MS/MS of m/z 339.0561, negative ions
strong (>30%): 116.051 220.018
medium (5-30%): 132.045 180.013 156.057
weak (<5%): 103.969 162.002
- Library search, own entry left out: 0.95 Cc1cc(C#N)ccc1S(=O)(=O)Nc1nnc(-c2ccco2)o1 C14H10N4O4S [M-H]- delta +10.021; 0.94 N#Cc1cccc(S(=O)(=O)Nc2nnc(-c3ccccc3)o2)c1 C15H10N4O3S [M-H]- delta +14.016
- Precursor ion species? [M-H]-
- Monoisotopic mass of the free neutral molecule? 340.0630
- From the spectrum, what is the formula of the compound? C16H12N4O3S
- Assigned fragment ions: 220.018 C9H6N3O2S-; 180.013 C8H6NO2S-; 116.051 C8H6N-
- The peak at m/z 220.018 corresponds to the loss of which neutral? C7H5NO
- Structural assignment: Cc1cc(C#N)ccc1S(=O)(=O)Nc1nnc(-c2ccccc2)o1
- Instrument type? Bruker timsTOF Pro 2
- Energy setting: 40 eV
- CCS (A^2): 177.4
